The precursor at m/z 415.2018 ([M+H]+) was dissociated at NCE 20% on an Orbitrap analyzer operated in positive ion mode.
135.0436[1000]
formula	C26H26N2O3
rdbe	15
smiles	O=C(C(c1ccccc1)c1ccccc1)N1CCN(Cc2ccc3c(c2)OCO3)CC1
name	1-[4-(1,3-benzodioxol-5-ylmethyl)piperazin-1-yl]-2,2-diphenylethanone
